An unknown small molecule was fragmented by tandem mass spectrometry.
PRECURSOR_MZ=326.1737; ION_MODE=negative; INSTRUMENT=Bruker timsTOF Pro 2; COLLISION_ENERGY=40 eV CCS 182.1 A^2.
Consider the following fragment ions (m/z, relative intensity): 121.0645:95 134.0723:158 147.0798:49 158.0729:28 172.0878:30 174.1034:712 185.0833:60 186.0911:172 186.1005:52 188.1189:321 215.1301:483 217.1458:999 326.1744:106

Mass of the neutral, [M-H]- basis: 326.1737 + 1.0073 = 327.1810 Da
Accurate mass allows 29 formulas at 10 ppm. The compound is C16H21N7O (+0.7 ppm, 10 rings plus double bonds).
Top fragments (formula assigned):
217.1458 C12H17N4-, loss of C4H3N3O
215.1301 C12H15N4-, loss of C4H5N3O
188.1189 C11H14N3-, loss of C5H6N4O
174.1034 C10H12N3-, loss of C6H8N4O
134.0723 C7H8N3-, loss of C9H12N4O
We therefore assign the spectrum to Cn1nncc1C(=O)N1CC(c2nc(C3CC3)n[nH]2)C(C2CC2)C1, a compound of formula C16H21N7O.
